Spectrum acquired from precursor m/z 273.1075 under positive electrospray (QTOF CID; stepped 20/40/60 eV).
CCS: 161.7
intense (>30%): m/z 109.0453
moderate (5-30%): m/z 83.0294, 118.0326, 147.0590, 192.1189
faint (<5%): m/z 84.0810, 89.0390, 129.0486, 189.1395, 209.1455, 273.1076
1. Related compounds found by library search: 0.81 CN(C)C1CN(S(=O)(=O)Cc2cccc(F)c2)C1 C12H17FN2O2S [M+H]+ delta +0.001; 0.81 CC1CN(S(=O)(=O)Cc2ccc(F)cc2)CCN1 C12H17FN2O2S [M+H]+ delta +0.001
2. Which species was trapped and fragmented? [M+H]+
3. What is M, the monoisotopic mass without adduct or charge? 272.0995
4. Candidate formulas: C12H17FN2O2S (+2.7 ppm), C11H22ClFO2S (-4.0 ppm), C15H16N2OS (+6.9 ppm), C10H21ClO6 (-9.0 ppm); 29 CHNOPSFCl formulas within 10 ppm
5. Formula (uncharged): C12H17FN2O2S
6. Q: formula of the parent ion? C12H18FN2O2S+
7. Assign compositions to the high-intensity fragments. 147.0590 C5H11N2OS+, 129.0486 C5H9N2S+, 118.0326 C4H8NOS+, 109.0453 C7H6F+, 84.0810 C5H10N+
8. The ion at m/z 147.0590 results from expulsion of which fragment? C7H7FO
9. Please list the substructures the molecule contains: primary amine; sulfonamide; benzene ring; piperidine; aryl fluoride
10. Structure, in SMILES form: c1(CS(=O)(=O)N2CCCC(N)C2)ccc(F)cc1
11. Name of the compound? 1-[(4-fluorophenyl)methanesulfonyl]piperidin-3-amine
